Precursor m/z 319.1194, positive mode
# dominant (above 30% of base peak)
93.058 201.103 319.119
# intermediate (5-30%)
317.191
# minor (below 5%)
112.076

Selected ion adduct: [M+H]+. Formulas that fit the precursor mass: C18H14N4O2 (+1.4 ppm), C14H23Cl2F3 (-2.4 ppm), C13H12F2N8 (-10.0 ppm); 61 CHNOPSFCl formulas within 10 ppm. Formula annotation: C18H14N4O2. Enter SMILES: N#Cc1c[nH]c(C(=O)Nc2cccc(OCc3ccncc3)c2)c1. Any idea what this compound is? 4-cyano-N-{3-[(pyridin-4-yl)methoxy]phenyl}-1H-pyrrole-2-carboxamide. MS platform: Bruker timsTOF Pro 2. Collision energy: 20 eV. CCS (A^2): 170.5.
